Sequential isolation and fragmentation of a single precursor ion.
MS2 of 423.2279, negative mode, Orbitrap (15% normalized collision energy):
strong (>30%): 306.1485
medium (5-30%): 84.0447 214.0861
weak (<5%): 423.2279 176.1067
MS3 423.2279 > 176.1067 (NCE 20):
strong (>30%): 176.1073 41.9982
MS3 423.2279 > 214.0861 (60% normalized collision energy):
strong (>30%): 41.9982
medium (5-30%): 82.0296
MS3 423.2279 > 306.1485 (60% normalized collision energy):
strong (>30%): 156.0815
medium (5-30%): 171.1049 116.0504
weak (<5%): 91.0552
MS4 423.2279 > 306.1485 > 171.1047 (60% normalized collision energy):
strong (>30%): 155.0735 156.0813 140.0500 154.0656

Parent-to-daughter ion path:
C25H31N2O4- -(C12H19NO2)-> C13H12NO2-
C25H31N2O4- -(C5H11NO2)-> C20H20NO2- -(C8H7O2)-> C12H13N-
1. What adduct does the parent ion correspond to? [M-H]-
2. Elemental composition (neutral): C25H32N2O4
3. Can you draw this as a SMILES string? C(C)(C)(C)c1ccc(C(=O)NC(Cc2ccccc2)C(=O)NCCCC(=O)OC)cc1
